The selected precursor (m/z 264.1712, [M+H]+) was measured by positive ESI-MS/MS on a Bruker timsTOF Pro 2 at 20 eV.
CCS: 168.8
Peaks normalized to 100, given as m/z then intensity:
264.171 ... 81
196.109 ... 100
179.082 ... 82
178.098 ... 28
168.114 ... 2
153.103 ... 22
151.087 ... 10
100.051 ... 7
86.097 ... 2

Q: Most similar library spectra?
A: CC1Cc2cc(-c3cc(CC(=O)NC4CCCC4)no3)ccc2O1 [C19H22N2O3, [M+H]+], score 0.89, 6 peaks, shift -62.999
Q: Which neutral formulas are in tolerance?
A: C7H21N9S (-0.5 ppm), C14H21N3O2 (+2.1 ppm), C12H26NO3P (-4.2 ppm), C9H22ClN7 (+5.3 ppm), C7H18FN9O (+7.9 ppm); 7 CHNOPSFCl formulas within 10 ppm
Q: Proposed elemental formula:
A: C14H21N3O2
Q: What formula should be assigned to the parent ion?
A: C14H22N3O2+
Q: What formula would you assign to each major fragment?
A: 196.109 C9H14N3O2+, 179.082 C9H11N2O2+, 178.098 C9H12N3O+, 153.103 C8H13N2O+, 151.087 C8H11N2O+, 100.051 C3H6N3O+
Q: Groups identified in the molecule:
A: amide
Q: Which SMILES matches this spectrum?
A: O=C(Cc1noc(CC2CCC2)n1)NC1CCCC1
Q: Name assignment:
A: 2-[5-(cyclobutylmethyl)-1,2,4-oxadiazol-3-yl]-N-cyclopentylacetamide
